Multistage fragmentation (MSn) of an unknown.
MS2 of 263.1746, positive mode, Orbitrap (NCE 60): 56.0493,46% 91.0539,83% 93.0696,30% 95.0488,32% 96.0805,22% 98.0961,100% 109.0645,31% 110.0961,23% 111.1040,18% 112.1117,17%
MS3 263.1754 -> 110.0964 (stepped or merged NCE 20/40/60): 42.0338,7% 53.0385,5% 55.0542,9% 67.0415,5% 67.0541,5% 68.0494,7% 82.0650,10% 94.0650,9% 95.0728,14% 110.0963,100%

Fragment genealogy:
C15H23N2O2+ -(C8H11NO2)-> C7H12N+
adduct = [M+H]+
formula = C15H22N2O2
smiles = CC1CCN(C(=O)COc2cccc(CN)c2)CC1
